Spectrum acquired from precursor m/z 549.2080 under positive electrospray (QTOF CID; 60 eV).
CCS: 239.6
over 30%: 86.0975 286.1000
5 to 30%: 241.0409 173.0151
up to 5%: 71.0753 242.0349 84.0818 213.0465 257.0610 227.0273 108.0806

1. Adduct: [2M+Na]+
2. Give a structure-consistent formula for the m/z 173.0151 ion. C7H6N2NaS+
3. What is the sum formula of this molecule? C13H17N3OS
4. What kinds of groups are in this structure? amide, tertiary amine, pyridine, thiophene
5. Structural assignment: CCC(C(=O)Nc1nccc2sccc12)N(C)C
